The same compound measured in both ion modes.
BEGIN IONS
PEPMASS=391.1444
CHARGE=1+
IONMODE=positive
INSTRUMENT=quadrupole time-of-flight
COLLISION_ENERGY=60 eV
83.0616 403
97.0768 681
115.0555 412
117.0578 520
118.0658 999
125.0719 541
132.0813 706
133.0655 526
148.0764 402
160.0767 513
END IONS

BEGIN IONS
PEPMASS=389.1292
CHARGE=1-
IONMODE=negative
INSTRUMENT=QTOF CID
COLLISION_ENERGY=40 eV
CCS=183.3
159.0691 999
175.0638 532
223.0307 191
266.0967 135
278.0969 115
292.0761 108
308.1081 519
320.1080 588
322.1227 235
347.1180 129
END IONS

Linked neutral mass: 390.1371 from 391.1444 as [M+H]+, 390.1365 from 389.1292 as [M-H]-
Formula	C18H22N4O4S
Fragments	from the [M-H]- precursor, 347.1180 C16H19N4O3S-, 322.1227 C15H20N3O3S-, 320.1080 C15H18N3O3S-, 308.1081 C14H18N3O3S-, 266.0967 C12H16N3O2S-
Smiles	O=C1CCCc2cc(S(=O)(=O)N3CCN(Cc4ccon4)CC3)ccc2N1
